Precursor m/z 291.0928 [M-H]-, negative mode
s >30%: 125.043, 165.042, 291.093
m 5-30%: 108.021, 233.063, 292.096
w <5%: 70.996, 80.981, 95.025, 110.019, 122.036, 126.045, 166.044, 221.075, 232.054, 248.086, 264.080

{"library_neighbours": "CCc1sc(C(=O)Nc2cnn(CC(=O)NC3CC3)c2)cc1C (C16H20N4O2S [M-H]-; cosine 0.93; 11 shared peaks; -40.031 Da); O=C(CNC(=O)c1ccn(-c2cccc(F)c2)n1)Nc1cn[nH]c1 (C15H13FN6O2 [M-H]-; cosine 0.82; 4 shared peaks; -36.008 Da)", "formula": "C13H16N4O2S", "smiles": "c1nn(CC(N)=O)cc1NC(=O)c1cc(C)c(CC)s1", "name": "N-[1-(carbamoylmethyl)-1H-pyrazol-4-yl]-5-ethyl-4-methylthiophene-2-carboxamide", "instrument": "Bruker timsTOF Pro 2", "collision_energy": "20/40/60 eV combined", "ccs": "176.8"}
